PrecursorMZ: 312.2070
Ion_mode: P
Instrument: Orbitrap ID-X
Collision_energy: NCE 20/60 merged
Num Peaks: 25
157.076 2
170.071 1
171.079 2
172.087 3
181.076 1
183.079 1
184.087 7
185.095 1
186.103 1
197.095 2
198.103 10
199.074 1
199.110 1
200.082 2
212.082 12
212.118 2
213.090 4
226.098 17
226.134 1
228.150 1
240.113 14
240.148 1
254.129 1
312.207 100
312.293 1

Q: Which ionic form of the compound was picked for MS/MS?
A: [M+H]+
Q: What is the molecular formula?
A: C19H25N3O
Q: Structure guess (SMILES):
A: CCCCCc1nc(N)c(C#N)c(-c2ccco2)c1CCCC
